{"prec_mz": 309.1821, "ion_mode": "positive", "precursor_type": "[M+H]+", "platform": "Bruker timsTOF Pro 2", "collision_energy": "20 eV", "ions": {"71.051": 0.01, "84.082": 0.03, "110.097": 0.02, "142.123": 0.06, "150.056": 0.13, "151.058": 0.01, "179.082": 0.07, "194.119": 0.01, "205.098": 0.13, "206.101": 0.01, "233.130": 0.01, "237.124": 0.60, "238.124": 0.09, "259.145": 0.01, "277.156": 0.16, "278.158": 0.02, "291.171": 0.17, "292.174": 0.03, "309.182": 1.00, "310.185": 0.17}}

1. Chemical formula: C16H24N2O4
2. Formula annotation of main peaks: 291.171 C16H23N2O3+; 277.156 C15H21N2O3+; 237.124 C12H17N2O3+; 205.098 C11H13N2O2+; 150.056 C8H8NO2+
3. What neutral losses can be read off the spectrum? H2O (water) to 291.171, CH4O (methanol) to 277.156
4. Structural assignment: O(C)CC1CN(C(=O)c2coc(C3CCC3)n2)CC(C)(C)O1
